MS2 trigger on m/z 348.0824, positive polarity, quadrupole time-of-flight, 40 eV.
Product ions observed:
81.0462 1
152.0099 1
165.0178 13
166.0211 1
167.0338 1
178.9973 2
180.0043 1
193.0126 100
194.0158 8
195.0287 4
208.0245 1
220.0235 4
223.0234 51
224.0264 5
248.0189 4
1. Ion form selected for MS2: [M+H]+
2. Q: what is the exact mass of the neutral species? 347.0740
3. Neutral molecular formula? C16H14FN3O3S
4. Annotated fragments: 248.0189 C12H7FNO2S+, 223.0234 C11H8FO2S+, 220.0235 C11H7FNOS+, 195.0287 C10H8FOS+, 193.0126 C10H6FOS+, 165.0178 C9H6FS+
5. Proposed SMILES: c1(F)cccc2sc(C(=O)OC)c(CNC(=O)Cn3cccn3)c12
